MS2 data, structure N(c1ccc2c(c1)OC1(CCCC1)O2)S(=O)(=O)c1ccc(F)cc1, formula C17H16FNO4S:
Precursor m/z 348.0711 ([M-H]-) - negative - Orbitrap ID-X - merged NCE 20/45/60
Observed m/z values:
| m/z | rel. int. | ion |
|---|---|---|
| 158.9909 | 100 |  |
| 348.0694 | 85 |  |
| 95.0294 | 18 |  |
| 281.0144 | 8 | C15H7NO3S- |
| 174.0017 | 8 |  |
| 320.0744 | 6 |  |
| 65.9978 | 3 |  |
| 264.0117 | 2 | C15H6NO2S- |
| 265.0197 | 2 | C15H7NO2S- |
